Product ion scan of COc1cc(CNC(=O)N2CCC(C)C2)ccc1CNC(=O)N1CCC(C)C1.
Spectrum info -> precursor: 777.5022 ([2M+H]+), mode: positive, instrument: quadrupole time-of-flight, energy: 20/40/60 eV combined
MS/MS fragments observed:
strong (>30%): 261.1602 389.2559
medium (5-30%): 249.1602 86.0966 777.5040
weak (<5%): 112.0760
CCS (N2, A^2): 269.2
